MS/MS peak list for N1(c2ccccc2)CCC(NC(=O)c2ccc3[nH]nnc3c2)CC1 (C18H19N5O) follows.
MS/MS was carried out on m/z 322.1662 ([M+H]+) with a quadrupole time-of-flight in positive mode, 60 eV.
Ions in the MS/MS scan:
90.034:100 118.029:82 106.065:46 104.050:33 77.039:23 146.035:18 132.082:17 160.113:11
CCS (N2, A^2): 181.5
